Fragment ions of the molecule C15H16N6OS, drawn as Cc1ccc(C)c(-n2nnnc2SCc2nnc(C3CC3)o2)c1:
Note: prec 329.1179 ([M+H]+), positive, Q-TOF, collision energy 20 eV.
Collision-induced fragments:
Mass abundance label
113.017 16 C4H5N2S+
155.028 13 C6H7N2OS+
156.036 100
178.056 17
191.064 12
213.114 11
228.138 20
